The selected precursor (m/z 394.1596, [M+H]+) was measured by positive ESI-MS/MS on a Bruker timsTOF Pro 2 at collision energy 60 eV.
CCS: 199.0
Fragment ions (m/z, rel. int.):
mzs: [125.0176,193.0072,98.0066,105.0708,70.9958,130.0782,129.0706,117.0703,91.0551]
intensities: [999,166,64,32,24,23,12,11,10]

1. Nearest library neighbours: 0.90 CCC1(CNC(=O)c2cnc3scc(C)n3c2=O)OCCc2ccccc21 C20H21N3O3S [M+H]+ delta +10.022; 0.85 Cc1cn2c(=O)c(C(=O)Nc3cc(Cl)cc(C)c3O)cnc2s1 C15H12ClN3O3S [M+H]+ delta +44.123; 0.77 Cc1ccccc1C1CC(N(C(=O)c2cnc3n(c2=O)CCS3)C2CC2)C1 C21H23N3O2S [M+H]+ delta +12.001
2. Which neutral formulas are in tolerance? C12H24FN9OS2 (-1.5 ppm), C15H28F4NO2PS (+2.2 ppm), C22H23N3O2S (+3.1 ppm), C21H25ClFNO3 (+4.1 ppm); 118 CHNOPSFCl formulas within 10 ppm
3. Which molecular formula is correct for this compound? C22H23N3O2S
4. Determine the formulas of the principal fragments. 193.0072 C8H5N2O2S+, 125.0176 C5H5N2S+, 105.0708 C8H9+
5. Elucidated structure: C1(N(C(=O)c2cnc3scc(C)n3c2=O)C2CC(c3ccccc3C)C2)CC1
